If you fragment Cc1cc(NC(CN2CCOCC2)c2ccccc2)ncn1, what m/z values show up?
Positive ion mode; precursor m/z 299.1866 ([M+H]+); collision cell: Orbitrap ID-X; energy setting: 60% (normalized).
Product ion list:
79.0542 <129> [C6H7+] / 91.0542 <595> [C7H7+] / 103.0542 <253> [C8H7+] / 105.0699 <999> [C8H9+] / 110.0713 <115> [C5H8N3+] / 115.0542 <148> [C9H7+] / 117.0574 <112> [C8H7N+] / 117.0699 <335> [C9H9+] / 118.0651 <174> [C8H8N+] / 128.0621 <129> [C10H8+] / 129.0699 <209> [C10H9+] / 130.0652 <151> [C9H8N+] / 144.0808 <260> [C10H10N+] / 146.0965 <114> [C10H12N+] / 190.1227 <711> [C12H16NO+] / 212.1184 <167> [C13H14N3+]
